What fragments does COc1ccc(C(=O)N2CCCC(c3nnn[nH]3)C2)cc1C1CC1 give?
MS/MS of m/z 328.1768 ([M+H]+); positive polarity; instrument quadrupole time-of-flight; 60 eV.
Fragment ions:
115.0550 100 C9H7+
175.0764 76 C11H11O2+
91.0551 75 C7H7+
132.0576 65
104.0629 62 C8H8+
131.0499 42 C9H7O+
103.0549 28 C8H7+
117.0708 20 C9H9+
Ion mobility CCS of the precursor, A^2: 181.7
